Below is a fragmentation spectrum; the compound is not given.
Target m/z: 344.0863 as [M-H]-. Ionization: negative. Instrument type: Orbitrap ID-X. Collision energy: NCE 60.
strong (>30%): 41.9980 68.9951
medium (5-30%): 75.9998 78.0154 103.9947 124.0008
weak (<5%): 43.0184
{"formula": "C14H14F3N3O4", "smiles": "C(C)OC(=O)NC1(C(F)(F)F)NC(=O)N(c2ccc(C)cc2)C1=O"}
